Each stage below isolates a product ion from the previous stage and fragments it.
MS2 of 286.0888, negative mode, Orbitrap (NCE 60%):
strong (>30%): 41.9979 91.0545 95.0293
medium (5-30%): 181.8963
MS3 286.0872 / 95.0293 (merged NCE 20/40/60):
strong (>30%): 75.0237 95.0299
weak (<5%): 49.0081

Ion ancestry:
C16H13FNO3-, minus C10H9NO3 gives C6H4F-
{"adduct": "[M-H]-", "formula": "C16H14FNO3", "smiles": "O=C(NC(Cc1ccccc1)C(=O)O)c1ccc(F)cc1"}
